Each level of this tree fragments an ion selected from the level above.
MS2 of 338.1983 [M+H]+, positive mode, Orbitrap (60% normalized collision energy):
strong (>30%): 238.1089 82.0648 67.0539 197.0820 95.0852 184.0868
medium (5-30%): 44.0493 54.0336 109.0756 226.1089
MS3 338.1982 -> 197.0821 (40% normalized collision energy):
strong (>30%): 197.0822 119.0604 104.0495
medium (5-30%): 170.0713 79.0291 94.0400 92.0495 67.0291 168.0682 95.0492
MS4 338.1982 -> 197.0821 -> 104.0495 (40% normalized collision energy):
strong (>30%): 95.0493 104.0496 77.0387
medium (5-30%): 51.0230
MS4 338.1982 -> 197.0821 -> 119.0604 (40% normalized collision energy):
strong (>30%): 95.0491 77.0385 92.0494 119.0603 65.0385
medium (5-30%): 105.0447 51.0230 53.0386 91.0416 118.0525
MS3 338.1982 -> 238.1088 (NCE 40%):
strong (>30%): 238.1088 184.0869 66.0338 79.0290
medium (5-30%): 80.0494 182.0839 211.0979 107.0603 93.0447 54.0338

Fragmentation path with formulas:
C19H24N5O+ -(C8H15NO)-> C11H9N4+
C19H24N5O+ -(C6H12O)-> C13H12N5+
1. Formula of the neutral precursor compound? C19H23N5O
2. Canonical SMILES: CN(CC1CCCCC1O)c1ccc2nnc(-c3ccccc3)n2n1
